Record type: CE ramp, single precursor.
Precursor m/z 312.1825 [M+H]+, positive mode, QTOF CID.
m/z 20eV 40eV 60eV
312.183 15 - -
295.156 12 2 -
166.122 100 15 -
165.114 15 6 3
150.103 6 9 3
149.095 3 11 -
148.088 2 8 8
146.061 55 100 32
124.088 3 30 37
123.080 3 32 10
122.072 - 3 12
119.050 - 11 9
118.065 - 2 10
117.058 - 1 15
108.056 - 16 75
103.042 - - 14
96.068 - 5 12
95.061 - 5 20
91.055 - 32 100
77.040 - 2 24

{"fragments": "295.156 C17H19N4O+, 165.114 C8H13N4+, 146.061 C9H8NO+, 124.088 C6H10N3+, 123.080 C8H11O+, 122.072 C6H8N3+, 119.050 C8H7O+, 118.065 C8H8N+", "formula": "C17H21N5O", "smiles": "COc1ccc(CNC2CCN(c3cnn(C)c3)C2)cc1C#N"}
